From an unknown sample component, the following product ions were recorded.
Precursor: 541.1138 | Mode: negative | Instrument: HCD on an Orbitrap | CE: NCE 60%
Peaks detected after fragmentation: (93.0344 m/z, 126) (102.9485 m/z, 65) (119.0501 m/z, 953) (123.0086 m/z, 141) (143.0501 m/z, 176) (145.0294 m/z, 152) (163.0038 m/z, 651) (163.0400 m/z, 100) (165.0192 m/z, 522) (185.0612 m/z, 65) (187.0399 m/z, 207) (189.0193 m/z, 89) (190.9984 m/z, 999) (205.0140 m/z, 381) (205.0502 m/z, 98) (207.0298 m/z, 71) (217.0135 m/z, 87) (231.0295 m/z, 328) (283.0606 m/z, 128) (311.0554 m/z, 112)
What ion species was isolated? [M-H]-
Give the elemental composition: C30H22O10
SMILES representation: O=C1CC(c2ccc(O)cc2)Oc2cc(O)c(-c3c(O)cc(O)c4c3OC(c3ccc(O)cc3)CC4=O)c(O)c21
Proposed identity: Rhusflavone
